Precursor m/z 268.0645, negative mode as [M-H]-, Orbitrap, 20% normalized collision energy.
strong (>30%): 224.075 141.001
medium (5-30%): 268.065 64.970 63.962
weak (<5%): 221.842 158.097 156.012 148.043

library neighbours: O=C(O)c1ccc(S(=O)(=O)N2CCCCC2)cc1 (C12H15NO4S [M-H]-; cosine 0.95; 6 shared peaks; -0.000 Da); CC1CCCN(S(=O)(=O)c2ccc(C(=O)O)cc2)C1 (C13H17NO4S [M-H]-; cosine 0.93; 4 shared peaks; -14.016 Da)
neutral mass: 269.0722
formula: C12H15NO4S
fragments: 224.075 C11H14NO2S-; 148.043 C5H10NO2S-; 141.001 C6H5O2S-; 64.970 HO2S-; 63.962 O2S-
smiles: O=C(O)c1ccccc1S(=O)(=O)N1CCCCC1
